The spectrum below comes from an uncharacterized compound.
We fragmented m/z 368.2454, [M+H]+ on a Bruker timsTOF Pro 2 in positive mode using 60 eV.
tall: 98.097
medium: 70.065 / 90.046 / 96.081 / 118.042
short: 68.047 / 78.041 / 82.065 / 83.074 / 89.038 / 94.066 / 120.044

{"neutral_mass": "367.2372", "fragments": "98.097 C6H12N+; 96.081 C6H10N+; 90.046 C7H6+; 70.065 C4H8N+", "formula": "C21H29N5O", "rdbe": "10", "groups": "amide, tertiary amine, benzene ring, piperidine, piperazine, imidazole", "smiles": "C1CCC(N2CCN(C(=O)c3ccc(Cn4ccnc4)cc3)CC2)CN1C"}
